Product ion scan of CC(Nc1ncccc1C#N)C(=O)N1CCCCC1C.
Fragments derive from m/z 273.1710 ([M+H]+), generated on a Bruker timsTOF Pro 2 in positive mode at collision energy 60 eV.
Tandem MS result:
- strong (>30%): 78.034 103.030 105.045 119.061 120.057 146.072
- medium (5-30%): 92.050 129.046
